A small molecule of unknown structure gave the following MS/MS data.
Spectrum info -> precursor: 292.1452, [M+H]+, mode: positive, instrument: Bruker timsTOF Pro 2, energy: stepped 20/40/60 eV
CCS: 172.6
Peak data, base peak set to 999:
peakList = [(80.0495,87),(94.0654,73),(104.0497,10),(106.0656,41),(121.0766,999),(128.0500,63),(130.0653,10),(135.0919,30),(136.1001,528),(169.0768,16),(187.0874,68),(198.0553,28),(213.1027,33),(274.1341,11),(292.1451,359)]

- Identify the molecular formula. C18H17N3O
- Record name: N-methyl-N-[1-(pyridin-4-yl)ethyl]isoquinoline-1-carboxamide
- Write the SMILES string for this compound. CC(c1ccncc1)N(C)C(=O)c1nccc2ccccc12
